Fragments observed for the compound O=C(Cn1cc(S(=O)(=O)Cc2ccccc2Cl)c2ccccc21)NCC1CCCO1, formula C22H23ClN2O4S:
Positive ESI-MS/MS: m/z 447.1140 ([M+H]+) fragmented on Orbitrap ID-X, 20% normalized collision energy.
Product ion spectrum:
      m/e Abundance       ion
=============================
   85.065      0.05    C5H9O+
  125.015      0.26   C7H6Cl+
  174.079      0.05 C10H10N2O+
  219.105      0.03
  254.073      0.78
  258.136      0.13 C15H18N2O2+
  299.095      0.06
  383.152      1.00
  447.114      0.05 C22H24ClN2O4S+
